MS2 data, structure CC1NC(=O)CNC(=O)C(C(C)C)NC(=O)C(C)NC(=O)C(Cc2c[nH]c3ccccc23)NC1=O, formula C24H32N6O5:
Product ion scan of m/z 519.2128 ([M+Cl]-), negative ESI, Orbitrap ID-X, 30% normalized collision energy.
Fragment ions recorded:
183.0297  6
201.0987  2
213.0988  7
215.1143  3
225.1351  2
243.1452  17
330.1554  7
344.1710  7
354.1761  86
366.1763  14
372.2020  3
483.2340  100
519.2112  3
